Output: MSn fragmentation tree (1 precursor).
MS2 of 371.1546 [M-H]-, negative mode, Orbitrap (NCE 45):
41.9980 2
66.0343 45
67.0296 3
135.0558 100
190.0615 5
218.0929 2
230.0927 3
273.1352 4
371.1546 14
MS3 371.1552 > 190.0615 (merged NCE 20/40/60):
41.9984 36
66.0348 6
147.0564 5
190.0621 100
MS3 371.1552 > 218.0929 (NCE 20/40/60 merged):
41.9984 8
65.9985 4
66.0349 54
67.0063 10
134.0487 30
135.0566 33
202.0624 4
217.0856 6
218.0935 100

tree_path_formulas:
C19H23N4O2S- -(C10H15NS)-> C9H8N3O2-
C19H23N4O2S- -(C8H11NS)-> C11H12N3O2-
FORMULA: C19H24N4O2S
SMILES: O=C(NCC1CCN(Cc2cccs2)CC1)c1cc(=O)[nH]c(C2CC2)n1
